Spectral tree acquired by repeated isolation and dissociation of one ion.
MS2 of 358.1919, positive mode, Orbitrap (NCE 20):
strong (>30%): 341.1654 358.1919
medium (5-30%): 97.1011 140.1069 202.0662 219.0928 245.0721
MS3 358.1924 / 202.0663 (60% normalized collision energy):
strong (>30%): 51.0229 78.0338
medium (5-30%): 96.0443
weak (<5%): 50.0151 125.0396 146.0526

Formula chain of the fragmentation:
C20H25FN3O2+, minus C8H16N2O gives C12H9FNO+
ADDUCT: [M+H]+
FORMULA: C20H24FN3O2
SMILES: CC1(N)CCCCC1C(=O)NCc1ccc(Oc2cccnc2)c(F)c1
